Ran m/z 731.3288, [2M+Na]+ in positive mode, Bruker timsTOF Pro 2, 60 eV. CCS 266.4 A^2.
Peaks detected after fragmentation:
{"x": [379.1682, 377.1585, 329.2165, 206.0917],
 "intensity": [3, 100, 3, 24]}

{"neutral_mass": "354.1692", "formula": "C19H22N4O3", "fragments": "377.1585 C19H22N4NaO3+", "groups": "amide; methoxy; benzene ring; indole; pyrrolidine", "smiles": "COC1CC(c2nnc(C)o2)N(C(=O)c2cc3c(C)c(C)ccc3[nH]2)C1"}
